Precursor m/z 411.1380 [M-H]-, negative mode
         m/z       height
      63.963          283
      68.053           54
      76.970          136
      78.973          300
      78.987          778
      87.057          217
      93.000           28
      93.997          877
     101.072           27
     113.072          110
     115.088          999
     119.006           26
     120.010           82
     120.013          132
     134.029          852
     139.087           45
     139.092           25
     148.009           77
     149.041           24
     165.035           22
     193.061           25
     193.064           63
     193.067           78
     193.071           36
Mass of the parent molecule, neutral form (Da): 412.1450
MolecularFormula: C14H28N4O6S2
Translate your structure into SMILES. CC(NS(C)(=O)=O)C(=O)NC1CC(N(C)C(=O)C(C)(C)NS(C)(=O)=O)C1
Instrument: Bruker timsTOF Pro 2
Collision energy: 60 eV
CCS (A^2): 185.7
